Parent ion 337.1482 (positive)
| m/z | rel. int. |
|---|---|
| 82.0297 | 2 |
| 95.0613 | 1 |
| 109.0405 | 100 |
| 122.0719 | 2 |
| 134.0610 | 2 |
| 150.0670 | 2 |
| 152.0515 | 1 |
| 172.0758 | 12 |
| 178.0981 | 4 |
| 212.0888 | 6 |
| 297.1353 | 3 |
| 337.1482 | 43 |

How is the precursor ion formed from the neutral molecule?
[M+H]+
Formula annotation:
C16H18F2N4O2
Which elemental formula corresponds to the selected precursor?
C16H19F2N4O2+
Major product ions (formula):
297.1353 C16H17N4O2+; 212.0888 C11H12F2NO+; 172.0758 C11H10NO+
Functional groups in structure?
amide; aniline nitrogen; benzene ring; pyrrolidine; pyrazole
SMILES:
Cn1cc(C(=O)NC2CCN(c3ccccc3OC(F)F)C2)cn1
Instrument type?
Bruker timsTOF Pro 2
CE:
20/40/60 eV combined
Collision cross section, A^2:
175.0
